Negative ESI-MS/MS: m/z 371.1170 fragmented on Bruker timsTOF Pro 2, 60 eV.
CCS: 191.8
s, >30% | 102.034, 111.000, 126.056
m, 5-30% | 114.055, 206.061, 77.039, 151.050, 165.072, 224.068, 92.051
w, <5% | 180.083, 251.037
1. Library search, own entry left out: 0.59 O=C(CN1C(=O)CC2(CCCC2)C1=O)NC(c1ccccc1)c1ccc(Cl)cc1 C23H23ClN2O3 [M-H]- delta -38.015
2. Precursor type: [M-H]-
3. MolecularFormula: C20H21ClN2O3
4. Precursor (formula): C20H20ClN2O3-
5. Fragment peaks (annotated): 206.061 C14H8NO-; 151.050 C7H7N2O2-; 126.056 C6H8NO2-; 114.055 C5H8NO2-; 111.000 C6H4Cl-; 102.034 C7H4N-; 92.051 C6H6N-; 77.039 C6H5-
6. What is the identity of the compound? (2R)-1-({[(3-chlorophenyl)(phenyl)methyl]carbamoyl}methyl)pyrrolidine-2-carboxylic acid
7. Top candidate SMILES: O=C(CN1CCCC1C(=O)O)NC(c1ccccc1)c1cccc(Cl)c1
